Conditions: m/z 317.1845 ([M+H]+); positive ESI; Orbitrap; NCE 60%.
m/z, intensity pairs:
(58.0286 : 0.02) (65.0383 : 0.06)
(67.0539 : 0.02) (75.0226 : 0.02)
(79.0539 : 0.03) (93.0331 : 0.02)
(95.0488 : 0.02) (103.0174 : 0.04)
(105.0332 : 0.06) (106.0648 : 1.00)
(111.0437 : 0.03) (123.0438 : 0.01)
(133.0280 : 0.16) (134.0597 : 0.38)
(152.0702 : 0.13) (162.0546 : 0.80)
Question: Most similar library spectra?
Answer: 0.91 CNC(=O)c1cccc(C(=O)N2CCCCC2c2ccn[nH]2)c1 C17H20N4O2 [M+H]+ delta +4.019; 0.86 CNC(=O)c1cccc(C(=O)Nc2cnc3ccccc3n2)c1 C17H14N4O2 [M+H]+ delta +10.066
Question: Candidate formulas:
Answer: C14H28F3O2P (-2.1 ppm), C15H28ClF3O (-2.7 ppm), C8H22F2N8O3 (-3.4 ppm), C16H26F2N2S (-4.0 ppm), C18H24N2O3 (-4.6 ppm); 14 CHNOPSFCl formulas within 5 ppm
Question: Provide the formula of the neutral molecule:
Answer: C18H24N2O3
Question: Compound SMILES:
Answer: CNC(=O)c1cccc(C(=O)N2CCC(C3CCOCC3)C2)c1
